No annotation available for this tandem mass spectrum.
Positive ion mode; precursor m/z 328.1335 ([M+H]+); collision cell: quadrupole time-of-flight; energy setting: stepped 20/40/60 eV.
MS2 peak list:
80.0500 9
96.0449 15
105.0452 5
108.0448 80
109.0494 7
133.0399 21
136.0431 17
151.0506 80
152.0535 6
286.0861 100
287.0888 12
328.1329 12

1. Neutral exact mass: 327.1253
2. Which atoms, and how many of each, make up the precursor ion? C14H22N3O4S+
3. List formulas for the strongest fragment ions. 286.0861 C11H16N3O4S+; 151.0506 C7H7N2O2+; 108.0448 C6H6NO+
4. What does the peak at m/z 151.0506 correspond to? C7H7N2O2+
5. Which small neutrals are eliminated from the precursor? C3H6 (propene) to 286.0861
6. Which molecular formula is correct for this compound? C14H21N3O4S
7. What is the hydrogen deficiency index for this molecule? 6
8. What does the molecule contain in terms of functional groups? urea, pyridine
9. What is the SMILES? CC(C)Oc1ccc(CNC(=O)N2CCS(=O)(=O)CC2)cn1
10. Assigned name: 1,1-dioxo-N-{[6-(propan-2-yloxy)pyridin-3-yl]methyl}-1lambda6-thiomorpholine-4-carboxamide
